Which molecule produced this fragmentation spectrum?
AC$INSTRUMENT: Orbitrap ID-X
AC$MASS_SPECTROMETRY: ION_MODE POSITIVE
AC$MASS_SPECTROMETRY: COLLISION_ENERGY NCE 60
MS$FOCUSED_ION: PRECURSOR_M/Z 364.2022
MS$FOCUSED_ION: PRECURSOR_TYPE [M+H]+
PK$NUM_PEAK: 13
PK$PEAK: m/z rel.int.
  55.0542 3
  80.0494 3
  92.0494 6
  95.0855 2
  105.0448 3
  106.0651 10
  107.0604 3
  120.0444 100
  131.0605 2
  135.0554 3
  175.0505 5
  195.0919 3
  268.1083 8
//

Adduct [M+H]+ -> M = 364.2022 - 1.0073 = 363.1949 Da
Accurate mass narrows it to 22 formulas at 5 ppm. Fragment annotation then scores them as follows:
C13H27FN7O2P +0.4 ppm, 98%
C22H25N3O2 +0.7 ppm, 100%
C12H23F2N9O2 +1.8 ppm, 95%
C19H26FN3O3 -2.5 ppm, 93%
On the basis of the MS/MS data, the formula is C22H25N3O2 (+0.7 ppm; 12 rings and double bonds).
Interpreting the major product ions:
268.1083 C15H14N3O2+, loss of C7H12
175.0505 C9H7N2O2+, loss of C13H19N
120.0444 C7H6NO+, loss of C15H20N2O
106.0651 C7H8N+, loss of C15H18N2O2
92.0494 C6H6N+, loss of C16H20N2O2
Give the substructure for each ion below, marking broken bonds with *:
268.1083 *N1C(=O)CN(c2ccccc2)C(=O)C1c1cccnc1
106.0651 *CN(*)c1ccccc1
Here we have 4-(CYCLOHEXYLMETHYL)-1-PHENYL-3-(PYRIDIN-3-YL)PIPERAZINE-2,5-DIONE, C22H25N3O2, whose SMILES is O=C1C(c2cccnc2)N(CC2CCCCC2)C(=O)CN1c1ccccc1.
